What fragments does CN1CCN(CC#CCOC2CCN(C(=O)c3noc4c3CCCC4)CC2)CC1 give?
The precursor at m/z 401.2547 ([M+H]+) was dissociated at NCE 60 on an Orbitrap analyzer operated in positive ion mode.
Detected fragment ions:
# m/z,Relative intensity,assignment
42.034,7,C2H4N+
56.049,9,C3H6N+
58.065,30,C3H8N+
67.054,7,C5H7+
70.065,75,C4H8N+
82.065,9,C5H8N+
83.060,6,C4H7N2+
84.080,10,C5H10N+
94.065,10,C6H8N+
97.076,15,C5H9N2+
98.083,100,C5H10N2+
99.091,6,C5H11N2+
100.099,5,C5H12N2+
108.080,16,C7H10N+
110.060,5,C6H8NO+
113.107,32,C6H13N2+
122.060,7,C7H8NO+
124.075,20,C7H10NO+
149.107,6,C9H13N2+
165.054,7,
